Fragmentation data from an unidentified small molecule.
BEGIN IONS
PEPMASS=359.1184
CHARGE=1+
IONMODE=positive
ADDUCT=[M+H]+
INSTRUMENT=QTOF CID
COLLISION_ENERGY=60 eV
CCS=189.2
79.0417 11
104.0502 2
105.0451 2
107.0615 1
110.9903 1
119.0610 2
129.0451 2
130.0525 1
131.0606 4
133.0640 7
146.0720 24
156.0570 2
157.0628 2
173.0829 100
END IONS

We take [M+H]+, so the intact neutral weighs 359.1184 - 1.0073 = 358.1111 Da.
103 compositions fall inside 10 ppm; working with C17H18N4O3S (+3.2 ppm; RDBE 11).
Product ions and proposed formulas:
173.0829 C9H9N4+, loss of C8H10O3S
146.0720 C8H8N3+, loss of C9H11NO3S
79.0417 C5H5N+, loss of C12H14N3O3S
Bond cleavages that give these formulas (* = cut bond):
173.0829 *Nc1cc(-c2ccncc2)nn1C
146.0720 *c1cc(-c2ccncc2)nn1*
79.0417 *c1ccncc1
With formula C17H18N4O3S, the structure that explains the spectrum is COc1ccc(S(=O)(=O)Nc2cc(-c3ccncc3)nn2C)c(C)c1.
